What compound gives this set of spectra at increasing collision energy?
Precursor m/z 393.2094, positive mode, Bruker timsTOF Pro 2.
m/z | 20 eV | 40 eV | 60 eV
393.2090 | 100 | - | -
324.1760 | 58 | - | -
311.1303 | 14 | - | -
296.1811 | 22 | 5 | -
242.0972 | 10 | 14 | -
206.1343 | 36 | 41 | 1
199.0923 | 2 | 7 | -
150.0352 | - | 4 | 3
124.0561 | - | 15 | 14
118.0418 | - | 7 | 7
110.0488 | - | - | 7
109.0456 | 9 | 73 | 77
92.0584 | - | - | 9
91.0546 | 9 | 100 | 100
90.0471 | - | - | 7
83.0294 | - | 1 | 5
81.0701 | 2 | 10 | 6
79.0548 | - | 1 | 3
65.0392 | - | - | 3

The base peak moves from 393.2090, C23H26FN4O+, at the lowest energy to 91.0546, C7H7+, at the highest.
1. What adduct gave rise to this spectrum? [M+H]+
2. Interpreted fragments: 324.1760 C21H23FNO+, 311.1303 C17H16FN4O+, 296.1811 C20H23FN+, 242.0972 C15H13FNO+, 206.1343 C13H17FN+, 124.0561 C7H7FN+, 109.0456 C7H6F+, 91.0546 C7H7+
3. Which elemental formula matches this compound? C23H25FN4O
4. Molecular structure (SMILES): O=C(c1ccc(Cn2cncn2)cc1)N(Cc1ccc(F)cc1)C1CCCCC1
